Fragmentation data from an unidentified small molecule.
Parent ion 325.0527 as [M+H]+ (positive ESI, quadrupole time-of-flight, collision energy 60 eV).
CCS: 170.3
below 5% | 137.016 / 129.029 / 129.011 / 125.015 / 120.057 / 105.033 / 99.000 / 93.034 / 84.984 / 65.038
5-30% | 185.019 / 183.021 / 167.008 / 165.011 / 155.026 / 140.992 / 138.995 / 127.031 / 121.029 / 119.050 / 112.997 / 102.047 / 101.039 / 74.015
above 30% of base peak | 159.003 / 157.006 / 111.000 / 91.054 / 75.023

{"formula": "C13H13ClN4O2S", "smiles": "O1CCOc2cc(CSc3nc(N)cc(N)n3)cc(Cl)c21", "name": "2-{[(8-chloro-2,3-dihydro-1,4-benzodioxin-6-yl)methyl]sulfanyl}pyrimidine-4,6-diamine"}
